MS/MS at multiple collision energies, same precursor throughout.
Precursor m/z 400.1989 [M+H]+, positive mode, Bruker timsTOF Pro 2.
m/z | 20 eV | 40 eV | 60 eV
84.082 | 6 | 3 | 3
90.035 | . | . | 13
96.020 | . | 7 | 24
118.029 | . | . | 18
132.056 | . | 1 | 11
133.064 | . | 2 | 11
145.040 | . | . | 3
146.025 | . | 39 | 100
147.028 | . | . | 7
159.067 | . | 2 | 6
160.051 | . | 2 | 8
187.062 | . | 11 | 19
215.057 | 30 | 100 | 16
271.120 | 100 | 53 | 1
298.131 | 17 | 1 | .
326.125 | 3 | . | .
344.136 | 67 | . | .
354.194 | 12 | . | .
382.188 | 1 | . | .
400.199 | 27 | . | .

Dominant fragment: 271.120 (C14H15N4O2+) at low energy, 146.025 (C8H4NO2+) at high energy.
Question: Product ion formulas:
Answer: 354.194 C19H24N5O2+; 344.136 C16H18N5O4+; 298.131 C15H16N5O2+; 271.120 C14H15N4O2+; 215.057 C10H7N4O2+; 187.062 C9H7N4O+; 146.025 C8H4NO2+; 132.056 C7H6N3+
Question: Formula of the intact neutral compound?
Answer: C20H25N5O4
Question: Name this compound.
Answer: 1-[3-(1-tert-butyl-1H-1,2,4-triazole-3-amido)benzoyl]piperidine-2-carboxylic acid
Question: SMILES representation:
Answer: CC(C)(C)n1cnc(C(=O)Nc2cccc(C(=O)N3CCCCC3C(=O)O)c2)n1
